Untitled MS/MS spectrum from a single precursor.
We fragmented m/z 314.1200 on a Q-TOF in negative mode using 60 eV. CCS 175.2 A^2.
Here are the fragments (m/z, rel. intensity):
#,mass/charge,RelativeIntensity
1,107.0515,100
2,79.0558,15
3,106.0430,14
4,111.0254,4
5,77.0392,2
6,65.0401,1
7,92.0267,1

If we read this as [M-H]-, the neutral should be 314.1200 + 1.0073 = 315.1273 Da.
Mass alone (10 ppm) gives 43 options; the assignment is C18H18FNO3, error +0.6 ppm, RDBE 10.
Fragment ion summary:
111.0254 C6H4FO-, loss of C12H13NO2
106.0430 C7H6O-, loss of C11H11FNO2
79.0558 C6H7-, loss of C12H10FNO3
Parts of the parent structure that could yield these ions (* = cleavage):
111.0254 *Oc1c(*)cccc1F
106.0430 *Cc1cccc(O)c1
79.0558 *c1cccc(*)c1
It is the C18H18FNO3 compound drawn as O=C(Cc1cccc(O)c1)NC1CCCOc2c(F)cccc21.
